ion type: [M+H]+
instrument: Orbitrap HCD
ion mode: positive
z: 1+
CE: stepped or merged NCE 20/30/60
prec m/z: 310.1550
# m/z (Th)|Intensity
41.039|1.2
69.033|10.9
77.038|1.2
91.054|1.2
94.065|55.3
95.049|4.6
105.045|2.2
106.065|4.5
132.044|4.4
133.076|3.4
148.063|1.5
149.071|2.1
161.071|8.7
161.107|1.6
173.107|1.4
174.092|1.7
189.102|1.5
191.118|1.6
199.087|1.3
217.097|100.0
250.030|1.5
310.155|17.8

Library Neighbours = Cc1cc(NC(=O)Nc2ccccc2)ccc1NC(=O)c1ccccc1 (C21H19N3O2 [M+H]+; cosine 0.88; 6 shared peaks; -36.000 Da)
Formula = C18H19N3O2
Fragments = 217.097 C12H13N2O2+; 161.071 C9H9N2O+; 106.065 C7H8N+; 94.065 C6H8N+; 69.033 C4H5O+
Smiles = Cc1ccc(NC(=O)Nc2ccccc2)cc1N1CCCC1=O
